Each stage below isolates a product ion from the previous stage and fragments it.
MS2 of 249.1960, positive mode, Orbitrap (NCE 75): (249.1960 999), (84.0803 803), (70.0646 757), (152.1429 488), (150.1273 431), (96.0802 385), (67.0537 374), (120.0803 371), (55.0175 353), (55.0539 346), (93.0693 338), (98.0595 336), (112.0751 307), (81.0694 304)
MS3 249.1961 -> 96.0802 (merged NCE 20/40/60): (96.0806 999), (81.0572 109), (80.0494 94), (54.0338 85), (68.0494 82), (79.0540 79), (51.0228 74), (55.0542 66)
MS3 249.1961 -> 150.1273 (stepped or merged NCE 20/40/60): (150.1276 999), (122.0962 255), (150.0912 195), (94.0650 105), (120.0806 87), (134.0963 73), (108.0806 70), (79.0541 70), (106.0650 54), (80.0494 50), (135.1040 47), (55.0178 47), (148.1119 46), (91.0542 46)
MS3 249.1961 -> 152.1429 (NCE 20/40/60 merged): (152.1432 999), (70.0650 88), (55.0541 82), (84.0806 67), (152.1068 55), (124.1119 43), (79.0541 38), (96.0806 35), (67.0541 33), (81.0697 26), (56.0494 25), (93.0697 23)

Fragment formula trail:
C15H25N2O+ -(C9H15NO)-> C6H10N+
C15H25N2O+ -(C5H9NO)-> C10H16N+
C15H25N2O+ -(C5H7NO)-> C10H18N+
Adduct: [M+H]+. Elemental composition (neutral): C15H24N2O. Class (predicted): Matrine alkaloids. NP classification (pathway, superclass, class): Alkaloids > Lysine alkaloids. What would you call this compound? Sophoridine. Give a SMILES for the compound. O=C1CCCC2C3CCCN4CCCC(CN12)C34.
